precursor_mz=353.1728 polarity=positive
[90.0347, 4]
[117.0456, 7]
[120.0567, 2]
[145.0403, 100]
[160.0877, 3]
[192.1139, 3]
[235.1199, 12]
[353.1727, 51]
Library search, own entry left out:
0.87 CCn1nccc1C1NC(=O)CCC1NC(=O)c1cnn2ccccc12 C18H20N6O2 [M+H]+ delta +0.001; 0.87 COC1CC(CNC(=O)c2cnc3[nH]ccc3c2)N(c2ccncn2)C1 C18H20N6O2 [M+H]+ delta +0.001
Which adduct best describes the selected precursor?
[M+H]+
State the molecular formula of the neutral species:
C18H20N6O2
What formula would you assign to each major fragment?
235.1199 C11H15N4O2+, 192.1139 C10H14N3O+, 160.0877 C9H10N3+, 145.0403 C8H5N2O+, 117.0456 C7H5N2+
Record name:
N-{[(2R,4R)-4-methoxy-1-(pyrimidin-4-yl)pyrrolidin-2-yl]methyl}pyrazolo[1,5-a]pyridine-3-carboxamide
Proposed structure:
COC1CC(CNC(=O)c2cnn3ccccc23)N(c2ccncn2)C1
Instrument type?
Bruker timsTOF Pro 2
CE:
20/40/60 eV combined
Collision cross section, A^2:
187.0
